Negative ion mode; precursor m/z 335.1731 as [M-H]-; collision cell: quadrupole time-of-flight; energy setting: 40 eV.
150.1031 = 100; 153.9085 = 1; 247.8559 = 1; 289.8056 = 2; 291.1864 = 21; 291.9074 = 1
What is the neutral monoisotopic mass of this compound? 336.1798
Candidate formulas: C16H24N4O4 (+1.8 ppm), C15H29ClN2O4 (-3.6 ppm), C11H24F4N4O3 (+5.7 ppm); 29 CHNOPSFCl formulas within 10 ppm
Write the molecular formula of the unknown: C16H24N4O4
Formula, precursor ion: C16H23N4O4-
Fragment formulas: 150.1031 C8H12N3-
Which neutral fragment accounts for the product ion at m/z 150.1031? C8H11NO4
2D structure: CC1CN(C(=O)N2CCC(n3ccc(C(=O)O)n3)CC2)CC(C)O1
Exam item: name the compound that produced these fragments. 1-{1-[(2R,6S)-2,6-dimethylmorpholine-4-carbonyl]piperidin-4-yl}-1H-pyrazole-3-carboxylic acid
